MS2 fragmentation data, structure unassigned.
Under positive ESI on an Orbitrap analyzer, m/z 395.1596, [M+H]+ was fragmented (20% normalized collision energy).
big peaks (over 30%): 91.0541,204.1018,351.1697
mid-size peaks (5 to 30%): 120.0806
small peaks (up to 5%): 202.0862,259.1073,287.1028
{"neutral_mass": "394.1529", "precursor_ion": "C22H23N2O5+", "fragments": "351.1697 C21H23N2O3+; 204.1018 C12H14NO2+; 202.0862 C12H12NO2+; 120.0806 C8H10N+; 91.0541 C7H7+", "neutral_losses": "CO2 (carbon dioxide) to 351.1697", "diagnostic_ions": "91.0541 = benzyl/tropylium", "formula": "C22H22N2O5", "rdbe": "13", "groups": "lactone, amide, carbamate, benzene ring, piperidine", "smiles": "O=C(NCC(=O)N1CCC2(CC1)OC(=O)c1ccccc12)OCc1ccccc1"}
